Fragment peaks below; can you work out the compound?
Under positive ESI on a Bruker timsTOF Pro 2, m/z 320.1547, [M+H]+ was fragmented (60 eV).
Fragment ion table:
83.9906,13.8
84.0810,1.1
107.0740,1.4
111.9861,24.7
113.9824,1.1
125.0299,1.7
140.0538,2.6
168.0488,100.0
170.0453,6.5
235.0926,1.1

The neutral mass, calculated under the [M+H]+ assumption, is 320.1547 - 1.0073 = 319.1474 Da.
Accurate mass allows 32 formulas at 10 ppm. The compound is C15H21N5OS (+2.3 ppm, 8 rings plus double bonds).
Major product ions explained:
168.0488 C8H10NOS+, loss of C7H12N4
111.9861 C4H2NOS+, loss of C11H20N4
83.9906 C3H2NS+, loss of C12H20N4O
Substructures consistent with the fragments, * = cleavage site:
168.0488 *C(=O)c1csc(C(C)(C)C)n1
111.9861 *C(=O)c1csc(*)n1
83.9906 *c1csc(*)n1
Candidate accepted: CC(C)(C)c1nc(C(=O)N2CCCC(n3cncn3)C2)cs1, C15H21N5OS.
